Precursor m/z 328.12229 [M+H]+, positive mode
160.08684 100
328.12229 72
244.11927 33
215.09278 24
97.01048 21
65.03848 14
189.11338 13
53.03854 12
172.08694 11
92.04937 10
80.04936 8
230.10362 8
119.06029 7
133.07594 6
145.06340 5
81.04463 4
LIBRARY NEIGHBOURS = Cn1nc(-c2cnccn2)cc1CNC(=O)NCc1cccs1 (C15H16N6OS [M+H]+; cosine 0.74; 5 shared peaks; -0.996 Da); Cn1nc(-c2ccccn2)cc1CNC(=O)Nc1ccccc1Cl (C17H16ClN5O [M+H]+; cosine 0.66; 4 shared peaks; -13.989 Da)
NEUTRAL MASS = 327.1154
FORMULA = C16H17N5OS
FRAGMENTS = 244.11927 C12H14N5O+; 230.10362 C11H12N5O+; 215.09278 C11H11N4O+; 189.11338 C10H13N4+; 172.08694 C10H10N3+; 160.08684 C9H10N3+; 145.06340 C8H7N3+; 97.01048 C5H5S+
SMILES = Cc1cc2ncc3c(n2n1)CCN(C(=O)NCc1cccs1)C3
INSTRUMENT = Orbitrap ID-X, MSn scans merged into one pseudo-MS2
COLLISION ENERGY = stepped or merged NCE 20/30/40/60
